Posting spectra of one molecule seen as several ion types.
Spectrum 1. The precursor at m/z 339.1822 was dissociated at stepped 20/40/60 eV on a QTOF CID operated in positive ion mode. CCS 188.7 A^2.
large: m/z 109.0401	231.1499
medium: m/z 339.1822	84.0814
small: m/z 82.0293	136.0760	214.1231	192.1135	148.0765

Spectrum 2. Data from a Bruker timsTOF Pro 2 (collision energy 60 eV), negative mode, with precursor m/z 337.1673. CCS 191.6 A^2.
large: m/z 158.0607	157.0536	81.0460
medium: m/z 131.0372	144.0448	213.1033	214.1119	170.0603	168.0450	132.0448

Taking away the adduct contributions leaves 338.1749 from 339.1822 as [M+H]+, 338.1746 from 337.1673 as [M-H]-.
1. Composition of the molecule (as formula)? C19H22N4O2
2. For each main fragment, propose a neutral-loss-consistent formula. from the [M+H]+ precursor, 231.1499 C14H19N2O+, 109.0401 C5H5N2O+, 84.0814 C5H10N+
3. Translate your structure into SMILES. COc1ccc2[nH]cc(C3CCN(C(=O)c4cn[nH]c4C)CC3)c2c1
